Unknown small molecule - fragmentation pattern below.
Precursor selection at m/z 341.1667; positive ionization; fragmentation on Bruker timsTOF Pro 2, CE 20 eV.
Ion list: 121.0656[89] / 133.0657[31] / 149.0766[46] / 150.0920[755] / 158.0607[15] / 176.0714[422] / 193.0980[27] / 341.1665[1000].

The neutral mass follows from [M+H]+ as 341.1667 - 1.0073 = 340.1594 Da.
Of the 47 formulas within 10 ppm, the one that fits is C20H21FN2O2 (+2.1 ppm, RDBE 11).
The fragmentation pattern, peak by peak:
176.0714 C10H10NO2+, loss of C10H12FN
149.0766 C10H10F+, loss of C10H12N2O2
Q: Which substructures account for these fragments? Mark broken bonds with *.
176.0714 *C(=O)N1CCc2ccc(O)cc2C1
149.0766 *C1CC(c2cccc(F)c2)C1
Annotation: O=C(NC1CC(c2cccc(F)c2)C1)N1CCc2ccc(O)cc2C1, C20H21FN2O2
Remember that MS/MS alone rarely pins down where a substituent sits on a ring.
